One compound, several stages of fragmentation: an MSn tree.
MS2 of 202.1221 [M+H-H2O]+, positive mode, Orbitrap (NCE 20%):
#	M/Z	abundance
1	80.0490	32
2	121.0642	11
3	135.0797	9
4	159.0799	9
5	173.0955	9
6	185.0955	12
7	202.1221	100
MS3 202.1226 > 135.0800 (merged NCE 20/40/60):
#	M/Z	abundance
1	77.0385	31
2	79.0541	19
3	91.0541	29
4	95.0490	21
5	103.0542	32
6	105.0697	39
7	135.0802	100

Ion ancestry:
C13H16NO+ -(C4H5N)-> C9H11O+
Provide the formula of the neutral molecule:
C13H17NO2
Inferred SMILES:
COc1ccc(C(=O)C2CCNCC2)cc1
